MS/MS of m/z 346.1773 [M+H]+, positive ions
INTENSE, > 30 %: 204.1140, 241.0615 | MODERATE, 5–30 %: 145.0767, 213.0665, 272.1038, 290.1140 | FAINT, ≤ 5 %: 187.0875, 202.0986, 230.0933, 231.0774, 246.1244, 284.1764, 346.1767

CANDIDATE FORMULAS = C11H20F5N7 (0.0 ppm), C12H25F2N3O6 (-3.2 ppm), C18H23N3O4 (+3.4 ppm), C12H24N7O3P (+6.4 ppm); 47 CHNOPSFCl formulas within 10 ppm
FORMULA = C18H23N3O4
SMILES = CNC(=O)Cn1ccc2ccc(NC(=O)C(C(=O)O)C(C)(C)C)cc21
INSTRUMENT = Bruker timsTOF Pro 2
COLLISION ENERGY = 20 eV
